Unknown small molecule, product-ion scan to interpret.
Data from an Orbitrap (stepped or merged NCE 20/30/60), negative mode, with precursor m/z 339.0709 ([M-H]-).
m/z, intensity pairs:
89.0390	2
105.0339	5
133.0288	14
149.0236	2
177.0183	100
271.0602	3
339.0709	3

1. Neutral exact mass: 340.0794
2. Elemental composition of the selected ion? C15H15O9-
3. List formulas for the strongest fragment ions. 271.0602 C15H11O5-, 177.0183 C9H5O4-, 133.0288 C8H5O2-
4. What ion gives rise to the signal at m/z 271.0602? C15H11O5-
5. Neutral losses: C6H10O5 (an anhydrohexose) to 177.0183
6. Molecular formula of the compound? C15H16O9
7. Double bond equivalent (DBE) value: 8
8. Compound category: Coumarins and derivatives
9. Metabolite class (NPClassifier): Shikimates and Phenylpropanoids > Coumarins
10. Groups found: phenol, alcohol, glycoside, benzene ring
11. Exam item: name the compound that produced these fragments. Cichoriin
12. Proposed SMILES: O=c1ccc2cc(O)c(OC3OC(CO)C(O)C(O)C3O)cc2o1
